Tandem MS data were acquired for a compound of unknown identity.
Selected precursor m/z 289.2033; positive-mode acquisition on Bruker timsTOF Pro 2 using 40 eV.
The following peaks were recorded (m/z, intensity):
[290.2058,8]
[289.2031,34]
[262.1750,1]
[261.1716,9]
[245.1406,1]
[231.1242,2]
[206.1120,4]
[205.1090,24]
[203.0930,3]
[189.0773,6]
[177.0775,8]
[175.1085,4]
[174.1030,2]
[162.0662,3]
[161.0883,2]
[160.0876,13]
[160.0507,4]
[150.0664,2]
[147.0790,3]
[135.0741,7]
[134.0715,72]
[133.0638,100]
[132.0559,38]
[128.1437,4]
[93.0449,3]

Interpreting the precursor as [M+H]+ gives M = 289.2033 - 1.0073, i.e. 288.1960 Da.
Got 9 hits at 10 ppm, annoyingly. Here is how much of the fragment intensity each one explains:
C13H25FN4O2 -0.5 ppm, 4%
C16H24N4O +3.5 ppm, 92%
C16H32S2 +5.1 ppm, 9%
C11H24F4N4 +8.0 ppm, 1%
C9H21FN10 +8.9 ppm, 34%
Fragment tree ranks C16H24N4O first (+3.5 ppm, RDBE 7).
Assign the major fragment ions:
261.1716 C14H21N4O+, loss of ethylene (C2H4)
205.1090 C10H13N4O+, loss of C6H12
177.0775 C8H9N4O+, loss of C8H16
134.0715 C7H8N3+, loss of C9H17NO
132.0559 C7H6N3+, loss of C9H19NO
Give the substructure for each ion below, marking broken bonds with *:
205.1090 *N(CC)C(=O)c1ccc2ncn(C)c2n1
177.0775 *N(*)C(=O)c1ccc2ncn(C)c2n1
134.0715 *c1ccc2ncn(C)c2n1
132.0559 *c1ccc2ncn(C)c2n1
The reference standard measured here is N-ethyl-N-(2-ethylbutyl)-3-methyl-3H-imidazo[4,5-b]pyridine-5-carboxamide, C16H24N4O, C(=O)(c1ccc2ncn(C)c2n1)N(CC)CC(CC)CC.
